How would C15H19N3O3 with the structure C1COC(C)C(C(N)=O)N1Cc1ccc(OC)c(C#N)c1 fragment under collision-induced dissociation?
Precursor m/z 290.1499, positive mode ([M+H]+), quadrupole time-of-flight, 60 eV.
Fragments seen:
76.032(3%) [C6H4+]
77.040(20%) [C6H5+]
89.039(3%) [C7H5+]
90.047(3%) [C7H6+]
91.055(100%) [C7H7+]
103.043(19%) [C7H5N+]
105.034(4%) [C7H5O+]
116.050(3%) [C8H6N+]
117.058(12%) [C8H7N+]
118.066(11%) [C8H8N+]
119.050(8%) [C8H7O+]
130.029(2%) [C8H4NO+]
146.061(23%) [C9H8NO+]
